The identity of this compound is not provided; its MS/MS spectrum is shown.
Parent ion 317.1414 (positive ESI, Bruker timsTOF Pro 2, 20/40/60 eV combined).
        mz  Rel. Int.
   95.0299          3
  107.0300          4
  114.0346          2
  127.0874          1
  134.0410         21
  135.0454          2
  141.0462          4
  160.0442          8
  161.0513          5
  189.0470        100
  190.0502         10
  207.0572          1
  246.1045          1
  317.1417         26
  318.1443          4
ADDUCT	[M+H]+
NEUTRAL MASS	316.1336
PRECURSOR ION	C16H18FN4O2+
FRAGMENTS	189.0470 C10H6FN2O+; 161.0513 C9H6FN2+; 160.0442 C9H5FN2+
FORMULA	C16H17FN4O2
RDBE	10
GROUPS	amide; lactam; benzene ring; pyrazole; aryl fluoride
NAME	1-(4-fluorophenyl)-N-methyl-N-(1-methyl-2-oxopyrrolidin-3-yl)-1H-pyrazole-3-carboxamide
SMILES	CN1CCC(N(C)C(=O)c2ccn(-c3ccc(F)cc3)n2)C1=O
